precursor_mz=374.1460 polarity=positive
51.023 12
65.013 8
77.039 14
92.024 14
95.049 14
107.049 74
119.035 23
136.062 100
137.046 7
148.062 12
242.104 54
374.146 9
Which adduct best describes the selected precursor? [M+H]+. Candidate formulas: C17H19N5O5 (+0.3 ppm), C14H23ClF3N3O3 (+1.9 ppm), C11H20N9O4P (+3.0 ppm); 42 CHNOPSFCl formulas within 5 ppm. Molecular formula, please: C17H19N5O5. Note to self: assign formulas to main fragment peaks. 242.104 C12H12N5O+, 136.062 C5H6N5+, 119.035 C5H3N4+, 107.049 C7H7O+, 95.049 C6H7O+. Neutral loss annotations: C5H8O4 (an anhydropentose) to 242.104. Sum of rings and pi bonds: 11. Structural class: Nucleosides, nucleotides, and analogues > Purine nucleosides. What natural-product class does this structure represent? Carbohydrates; Nucleosides; Purine nucleos(t)ides. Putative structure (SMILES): OCC1OC(n2cnc3c(NCc4ccc(O)cc4)ncnc32)C(O)C1O. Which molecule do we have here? N6-(4-Hydroxybenzyl)-adenosine. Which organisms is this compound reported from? Solanum lycopersicum, Gastrodia elata. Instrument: Orbitrap ID-X, MSn scans merged into one pseudo-MS2. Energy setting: stepped or merged NCE 20/30/40/60.
